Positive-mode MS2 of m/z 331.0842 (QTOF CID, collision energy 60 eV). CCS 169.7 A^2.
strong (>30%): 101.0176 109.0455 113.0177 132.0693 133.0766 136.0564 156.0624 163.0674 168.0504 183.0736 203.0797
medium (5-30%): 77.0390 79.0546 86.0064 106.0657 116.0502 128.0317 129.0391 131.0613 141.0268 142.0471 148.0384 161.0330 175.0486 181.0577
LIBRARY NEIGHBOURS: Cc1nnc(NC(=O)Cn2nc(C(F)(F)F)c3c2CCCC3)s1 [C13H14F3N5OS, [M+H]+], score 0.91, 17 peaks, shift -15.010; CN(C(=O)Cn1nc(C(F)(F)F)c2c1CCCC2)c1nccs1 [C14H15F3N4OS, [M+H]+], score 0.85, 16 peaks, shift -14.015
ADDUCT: [M+H]+
NEUTRAL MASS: 330.0762
CANDIDATE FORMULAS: C8H17ClFN6O3P (-0.9 ppm), C13H13F3N4OS (+2.1 ppm), C11H16ClN6O2P (+2.5 ppm), C13H16F2N4S2 (-4.6 ppm); 82 CHNOPSFCl formulas within 10 ppm
FORMULA: C13H13F3N4OS
GROUPS: amide, pyrazole, thiazole, trifluoromethyl
SMILES: C1CCCc2c(C(F)(F)F)nn(CC(=O)Nc3nccs3)c21
